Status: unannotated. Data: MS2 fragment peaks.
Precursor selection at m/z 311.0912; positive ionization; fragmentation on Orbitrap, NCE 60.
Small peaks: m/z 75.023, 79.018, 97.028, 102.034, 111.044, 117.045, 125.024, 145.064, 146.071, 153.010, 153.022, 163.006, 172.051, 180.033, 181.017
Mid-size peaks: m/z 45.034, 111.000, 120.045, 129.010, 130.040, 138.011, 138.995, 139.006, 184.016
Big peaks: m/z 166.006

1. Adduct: [M+H]+
2. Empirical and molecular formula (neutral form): C13H15ClN4O3
3. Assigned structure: COCCc1nc(CNc2ccc(Cl)cc2C(N)=O)no1
